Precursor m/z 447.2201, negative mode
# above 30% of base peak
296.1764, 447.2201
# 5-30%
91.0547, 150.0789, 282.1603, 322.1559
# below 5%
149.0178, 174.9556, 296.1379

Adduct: [M-H]-. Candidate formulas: C26H29FN4O2 (-0.2 ppm), C21H29F5N4O (+2.7 ppm), C19H26F2N10O (+3.3 ppm); 72 CHNOPSFCl formulas within 5 ppm. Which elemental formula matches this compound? C26H29FN4O2. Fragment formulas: 322.1559 C19H20N3O2-, 296.1764 C18H22N3O-, 282.1603 C17H20N3O-, 91.0547 C7H7-. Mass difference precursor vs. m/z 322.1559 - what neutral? C7H8FN. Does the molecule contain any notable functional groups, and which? amide, tertiary amine, benzene ring, pyrimidine, aryl fluoride. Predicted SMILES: CC(C)c1nc2c(c(=O)n1CC(=O)NCc1ccc(F)cc1)CCN(Cc1ccccc1)C2. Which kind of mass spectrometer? Orbitrap ID-X. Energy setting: merged NCE 20/30/60.
